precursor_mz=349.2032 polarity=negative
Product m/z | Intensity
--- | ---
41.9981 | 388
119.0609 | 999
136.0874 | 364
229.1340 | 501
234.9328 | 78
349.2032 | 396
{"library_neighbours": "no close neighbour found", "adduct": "[M-H]-", "neutral_mass": "350.2107", "candidate_formulas": "C21H26N4O (-0.5 ppm), C11H24F2N10O (+0.6 ppm), C18H32F2O2S (+3.9 ppm); 13 CHNOPSFCl formulas within 5 ppm", "formula": "C21H26N4O", "fragments": "229.1340 C14H17N2O-; 136.0874 C7H10N3-; 119.0609 C7H7N2-; 41.9981 CNO-", "smiles": "O=C(NC1CCc2nc[nH]c2C1)NC1C2CCC1Cc1ccccc1C2", "instrument": "Orbitrap ID-X", "collision_energy": "30% (normalized)"}
